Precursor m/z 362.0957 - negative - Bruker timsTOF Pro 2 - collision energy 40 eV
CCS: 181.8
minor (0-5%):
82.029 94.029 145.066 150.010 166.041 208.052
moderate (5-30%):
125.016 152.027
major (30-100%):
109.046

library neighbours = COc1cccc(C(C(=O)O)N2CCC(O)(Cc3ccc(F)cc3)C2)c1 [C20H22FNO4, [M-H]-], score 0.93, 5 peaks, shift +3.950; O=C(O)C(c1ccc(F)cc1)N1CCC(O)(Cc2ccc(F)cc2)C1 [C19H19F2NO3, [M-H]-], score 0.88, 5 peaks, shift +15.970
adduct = [M-H]-
formula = C19H19ClFNO3
fragments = 152.027 C8H7ClN-, 125.016 C7H6Cl-, 109.046 C7H6F-
groups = carboxylic acid, alcohol, tertiary amine, benzene ring, pyrrolidine, aryl fluoride, aryl chloride
name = 2-chloro-3-({3-[(4-fluorophenyl)methyl]-3-hydroxypyrrolidin-1-yl}methyl)benzoic acid
smiles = O=C(O)c1cccc(CN2CCC(O)(Cc3ccc(F)cc3)C2)c1Cl
